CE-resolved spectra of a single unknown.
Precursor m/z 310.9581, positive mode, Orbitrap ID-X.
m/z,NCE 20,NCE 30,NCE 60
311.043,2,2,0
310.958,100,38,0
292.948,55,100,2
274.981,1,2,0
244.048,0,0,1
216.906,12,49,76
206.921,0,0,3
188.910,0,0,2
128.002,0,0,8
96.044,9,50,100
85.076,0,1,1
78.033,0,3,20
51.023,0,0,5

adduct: [M+H]+
formula: C12H8BrClN2O
smiles: O=C(Nc1ccccn1)c1cc(Br)ccc1Cl
